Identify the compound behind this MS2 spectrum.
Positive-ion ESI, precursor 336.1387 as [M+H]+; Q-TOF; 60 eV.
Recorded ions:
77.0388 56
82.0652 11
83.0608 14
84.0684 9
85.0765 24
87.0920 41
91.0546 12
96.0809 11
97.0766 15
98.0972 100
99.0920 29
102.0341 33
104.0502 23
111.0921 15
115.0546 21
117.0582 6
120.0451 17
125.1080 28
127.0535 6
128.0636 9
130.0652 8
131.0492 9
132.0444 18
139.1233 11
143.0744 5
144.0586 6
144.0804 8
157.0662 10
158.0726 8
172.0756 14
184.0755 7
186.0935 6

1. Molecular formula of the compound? C16H21N3O3S
2. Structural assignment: O=S(=O)(Cc1noc2ccccc12)N1CCN(CC2CC2)CC1
3. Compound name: 3-({[4-(cyclopropylmethyl)piperazin-1-yl]sulfonyl}methyl)-1,2-benzoxazole
